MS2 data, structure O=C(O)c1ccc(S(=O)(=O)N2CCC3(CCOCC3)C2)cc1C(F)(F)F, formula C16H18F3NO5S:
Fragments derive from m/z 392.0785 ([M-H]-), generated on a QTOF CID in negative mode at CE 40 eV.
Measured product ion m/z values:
144.0186	16	C7H3F3-
204.0699	6	C8H14NO3S-
207.9809	40	C7H3F3O2S-
348.0889	100	C15H17F3NO3S-
Ion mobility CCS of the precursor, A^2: 183.0
